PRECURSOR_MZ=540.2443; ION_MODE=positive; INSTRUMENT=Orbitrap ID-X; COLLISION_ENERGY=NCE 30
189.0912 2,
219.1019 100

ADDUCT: [M+NH4]+
FORMULA: C26H34O11
CLASS: Lignan glycosides
NP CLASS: Shikimates and Phenylpropanoids > Lignans > Arylnaphthalene and aryltetralin lignans
SMILES: COc1cc(C2c3cc(O)c(OC)cc3CC(CO)C2COC2OC(CO)C(O)C(O)C2O)ccc1O
NAME: Isolariciresinol 9'-O-glucoside
REPORTED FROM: Sedum sarmentosum, Eucalyptus globulus, Myrsine seguinii, Myrsine africana
